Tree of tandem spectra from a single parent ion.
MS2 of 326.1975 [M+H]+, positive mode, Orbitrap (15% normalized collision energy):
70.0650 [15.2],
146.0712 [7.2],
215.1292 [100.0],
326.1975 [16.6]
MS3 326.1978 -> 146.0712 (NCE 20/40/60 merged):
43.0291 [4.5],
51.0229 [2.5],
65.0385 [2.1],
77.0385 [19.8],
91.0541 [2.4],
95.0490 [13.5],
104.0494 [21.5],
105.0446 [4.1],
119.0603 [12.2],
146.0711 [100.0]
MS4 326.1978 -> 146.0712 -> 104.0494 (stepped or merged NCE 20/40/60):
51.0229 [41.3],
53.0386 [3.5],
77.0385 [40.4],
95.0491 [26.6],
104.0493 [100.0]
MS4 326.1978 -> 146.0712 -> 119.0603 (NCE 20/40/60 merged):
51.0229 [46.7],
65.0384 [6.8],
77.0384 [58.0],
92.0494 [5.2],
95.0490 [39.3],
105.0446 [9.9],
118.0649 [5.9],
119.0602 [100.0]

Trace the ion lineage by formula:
C18H24N5O+ -(C10H16N2O)-> C8H8N3+ -(CH2N2)-> C7H6N+
C18H24N5O+ -(C10H16N2O)-> C8H8N3+ -(CHN)-> C7H7N2+
1. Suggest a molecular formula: C18H23N5O
2. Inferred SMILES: O=C(NC1CCCC1)N1CCCC1c1nc(-c2ccccc2)n[nH]1
